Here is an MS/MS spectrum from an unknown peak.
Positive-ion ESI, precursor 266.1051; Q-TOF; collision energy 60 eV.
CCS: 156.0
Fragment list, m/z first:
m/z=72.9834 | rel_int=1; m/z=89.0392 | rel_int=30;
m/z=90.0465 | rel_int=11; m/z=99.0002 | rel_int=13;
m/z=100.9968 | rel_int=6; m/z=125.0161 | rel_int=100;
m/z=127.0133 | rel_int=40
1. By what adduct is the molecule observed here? [M+H]+
2. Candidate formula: C13H16ClN3O
3. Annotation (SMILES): CCN(Cc1nnc(C)o1)Cc1ccccc1Cl
